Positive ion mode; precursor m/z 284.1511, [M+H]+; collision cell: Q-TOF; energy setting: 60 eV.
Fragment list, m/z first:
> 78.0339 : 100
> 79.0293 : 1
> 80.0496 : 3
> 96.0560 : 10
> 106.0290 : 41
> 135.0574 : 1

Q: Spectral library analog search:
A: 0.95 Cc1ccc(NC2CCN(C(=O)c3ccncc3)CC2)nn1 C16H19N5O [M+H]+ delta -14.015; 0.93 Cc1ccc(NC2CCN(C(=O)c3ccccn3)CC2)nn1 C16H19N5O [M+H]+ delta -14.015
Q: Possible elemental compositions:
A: C7H19ClFN9 (+0.8 ppm), C15H17N5O (+1.8 ppm), C11H25NO5S (-5.4 ppm), C10H23FN3O3P (-8.1 ppm), C11H23ClFN3O2 (-8.7 ppm); 16 CHNOPSFCl formulas within 10 ppm
Q: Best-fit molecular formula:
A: C15H17N5O
Q: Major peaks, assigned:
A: 106.0290 C6H4NO+, 96.0560 C4H6N3+, 78.0339 C5H4N+
Q: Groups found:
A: amide; pyridine; piperidine
Q: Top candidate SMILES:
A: O=C(c1ccncc1)N1CCC(Nc2cccnn2)CC1
Q: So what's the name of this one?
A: N-[1-(pyridine-4-carbonyl)piperidin-4-yl]pyridazin-3-amine
